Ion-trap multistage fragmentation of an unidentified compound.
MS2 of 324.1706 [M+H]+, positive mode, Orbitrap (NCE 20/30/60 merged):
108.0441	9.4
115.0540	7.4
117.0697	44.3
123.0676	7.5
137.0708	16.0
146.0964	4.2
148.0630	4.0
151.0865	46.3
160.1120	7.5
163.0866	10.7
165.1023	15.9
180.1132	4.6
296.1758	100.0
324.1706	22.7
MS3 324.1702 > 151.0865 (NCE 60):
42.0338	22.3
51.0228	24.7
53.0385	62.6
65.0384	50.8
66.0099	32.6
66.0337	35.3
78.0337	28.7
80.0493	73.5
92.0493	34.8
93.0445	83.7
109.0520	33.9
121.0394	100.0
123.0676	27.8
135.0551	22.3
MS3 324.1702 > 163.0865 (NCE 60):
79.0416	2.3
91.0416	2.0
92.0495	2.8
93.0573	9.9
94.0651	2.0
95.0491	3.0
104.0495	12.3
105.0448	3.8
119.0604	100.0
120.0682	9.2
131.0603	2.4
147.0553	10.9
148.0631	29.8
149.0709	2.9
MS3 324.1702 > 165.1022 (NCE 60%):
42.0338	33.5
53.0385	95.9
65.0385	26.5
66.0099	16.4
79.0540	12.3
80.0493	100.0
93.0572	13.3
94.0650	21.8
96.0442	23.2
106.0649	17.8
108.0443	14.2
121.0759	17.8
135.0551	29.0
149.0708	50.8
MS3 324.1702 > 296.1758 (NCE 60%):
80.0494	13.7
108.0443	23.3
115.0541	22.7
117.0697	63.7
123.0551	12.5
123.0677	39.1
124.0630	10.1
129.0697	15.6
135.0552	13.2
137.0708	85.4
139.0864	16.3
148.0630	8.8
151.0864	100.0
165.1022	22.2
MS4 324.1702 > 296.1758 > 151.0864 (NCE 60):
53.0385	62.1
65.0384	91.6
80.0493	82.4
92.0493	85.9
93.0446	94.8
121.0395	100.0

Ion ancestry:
C19H22N3O2+ -(C11H11NO)-> C8H11N2O+
C19H22N3O2+ -(C10H11NO)-> C9H11N2O+
C19H22N3O2+ -(C10H9NO)-> C9H13N2O+
C19H22N3O2+ -(CO)-> C18H22N3O+ -(C10H11N)-> C8H11N2O+
1. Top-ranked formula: C19H21N3O2
2. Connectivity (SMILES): COc1cc(N2CCN(C3Cc4ccccc4C3)CC2=O)ccn1
